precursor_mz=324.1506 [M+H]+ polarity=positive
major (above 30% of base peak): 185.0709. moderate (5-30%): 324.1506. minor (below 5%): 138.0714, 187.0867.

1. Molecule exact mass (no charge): 323.1434
2. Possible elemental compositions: C19H18FN3O (-0.2 ppm), C16H19F2N3O2 (-3.7 ppm), C12H15F2N9 (+4.6 ppm); 18 CHNOPSFCl formulas within 5 ppm
3. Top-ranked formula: C19H18FN3O
4. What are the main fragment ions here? 185.0709 C11H9N2O+
5. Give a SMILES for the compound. Fc1ccccc1CCNCc1cccc(Oc2ncccn2)c1
6. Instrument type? Orbitrap ID-X
7. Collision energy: 20% (normalized)
